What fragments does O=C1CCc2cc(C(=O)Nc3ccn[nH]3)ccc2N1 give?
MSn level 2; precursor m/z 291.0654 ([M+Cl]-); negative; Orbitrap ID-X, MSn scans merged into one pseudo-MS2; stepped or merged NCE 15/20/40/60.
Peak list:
over 30% | 108.0205 [C4H2N3O-] 255.0889 [C13H11N4O2-]
5 to 30% | 41.9984 [CNO-] 146.0613 [C9H8NO-]
up to 5% | 52.0192 [C3H2N-]
